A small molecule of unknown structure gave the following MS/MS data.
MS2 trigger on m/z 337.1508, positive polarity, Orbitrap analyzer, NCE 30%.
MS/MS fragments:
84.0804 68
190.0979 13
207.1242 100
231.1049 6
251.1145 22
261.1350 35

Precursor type [M+H]+; M(neutral) = 337.1508 - 1.0073 = 336.1435 Da.
With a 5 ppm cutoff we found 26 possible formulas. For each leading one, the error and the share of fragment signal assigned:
C15H20N4O5 +0.5 ppm, 98%
C13H22F2N4O2S +1.1 ppm, 80%
C8H17F5N8O -3.0 ppm, 77%
C8H23ClF2N8S +3.6 ppm, 77%
C16H21FN4OS +4.5 ppm, 85%
m/z 261.1350: C13H17N4O2+ (C15H20N4O5); unassigned (C16H21FN4OS).
Fragment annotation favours C15H20N4O5, with a +0.5 ppm error and RDBE of 8.
How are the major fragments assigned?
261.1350 C13H17N4O2+, loss of C2H4O3
251.1145 C11H15N4O3+, loss of C4H6O2
207.1242 C10H15N4O+, loss of C5H6O4
190.0979 C10H12N3O+, loss of C5H9NO4
84.0804 C5H10N+, loss of C10H11N3O5; tetrahydropyridinium (piperidine type)
Cleaved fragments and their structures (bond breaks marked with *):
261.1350 *CCC(=O)N1CCC(NC(=O)c2cnc(*)cn2)CC1
251.1145 *N1CCC(NC(=O)c2cnc(C(=O)O)cn2)CC1
207.1242 *c1cnc(C(=O)NC2CCN(*)CC2)cn1
84.0804 *C1CCN(*)CC1
Solution: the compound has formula C15H20N4O5 and SMILES O(C)CCC(=O)N1CCC(NC(=O)c2cnc(C(=O)O)cn2)CC1.
